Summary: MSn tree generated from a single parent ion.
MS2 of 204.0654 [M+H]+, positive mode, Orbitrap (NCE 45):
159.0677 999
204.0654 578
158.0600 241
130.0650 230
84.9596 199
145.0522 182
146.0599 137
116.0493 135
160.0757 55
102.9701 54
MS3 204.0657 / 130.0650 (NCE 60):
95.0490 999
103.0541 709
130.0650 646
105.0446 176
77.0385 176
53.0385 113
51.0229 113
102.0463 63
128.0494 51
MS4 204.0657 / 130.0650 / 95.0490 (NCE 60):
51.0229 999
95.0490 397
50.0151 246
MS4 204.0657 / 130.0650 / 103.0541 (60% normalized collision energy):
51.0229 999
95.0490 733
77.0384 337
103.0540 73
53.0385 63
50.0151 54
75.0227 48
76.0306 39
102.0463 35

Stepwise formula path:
C11H10NO3+, minus C2H2O3 gives C9H8N+, minus CHN gives C8H7+
Formula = C11H9NO3
Class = Quinolines and derivatives
Smiles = c1cccc2c1c(=O)ccn2CC(=O)O
